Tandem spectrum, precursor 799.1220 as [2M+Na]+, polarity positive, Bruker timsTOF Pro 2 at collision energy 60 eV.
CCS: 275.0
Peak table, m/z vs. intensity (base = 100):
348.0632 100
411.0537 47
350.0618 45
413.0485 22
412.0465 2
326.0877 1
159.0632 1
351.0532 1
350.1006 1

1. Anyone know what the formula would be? C19H17ClN2O3S
2. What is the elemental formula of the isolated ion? C38H34Cl2N4NaO6S2+
3. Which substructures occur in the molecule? amide; benzene ring; pyridine; furan; aryl chloride
4. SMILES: Cc1nc(-c2ccco2)ccc1C(=O)Nc1ccc(Cl)c(CS(C)=O)c1
